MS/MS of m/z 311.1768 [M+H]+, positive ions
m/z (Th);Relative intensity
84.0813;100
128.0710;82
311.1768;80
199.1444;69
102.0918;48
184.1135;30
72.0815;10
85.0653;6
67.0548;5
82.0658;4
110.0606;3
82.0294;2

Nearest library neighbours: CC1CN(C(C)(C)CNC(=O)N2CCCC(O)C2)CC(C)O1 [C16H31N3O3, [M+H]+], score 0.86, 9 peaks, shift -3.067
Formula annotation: C16H23FN2O3
Q: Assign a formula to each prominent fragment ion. 199.1444 C10H19N2O2+, 184.1135 C10H15FNO+, 128.0710 C6H10NO2+, 102.0918 C5H12NO+, 85.0653 C5H9O+, 84.0813 C5H10N+, 72.0815 C4H10N+, 67.0548 C5H7+
Identify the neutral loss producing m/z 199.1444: C6H5FO
Hallmark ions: 84.0813 = tetrahydropyridinium (piperidine type)
Canonical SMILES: CCC(CNC(=O)N1CCCC(O)C1)Oc1ccccc1F
Which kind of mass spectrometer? Bruker timsTOF Pro 2
Which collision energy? 20/40/60 eV combined
CCS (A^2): 171.0
